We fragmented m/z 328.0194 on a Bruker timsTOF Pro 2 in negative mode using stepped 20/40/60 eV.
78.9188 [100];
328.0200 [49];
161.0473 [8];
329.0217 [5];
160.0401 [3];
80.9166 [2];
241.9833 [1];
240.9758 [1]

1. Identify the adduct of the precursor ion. [M-H]-
2. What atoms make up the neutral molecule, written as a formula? C13H16BrNO4
3. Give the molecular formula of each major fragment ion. 161.0473 C9H7NO2-; 78.9188 Br-
4. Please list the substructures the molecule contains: carboxylic acid, amide, benzene ring, aryl bromide
5. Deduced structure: O=C(O)CN(C)C(=O)c1cc(Br)cc(OC(C)C)c1
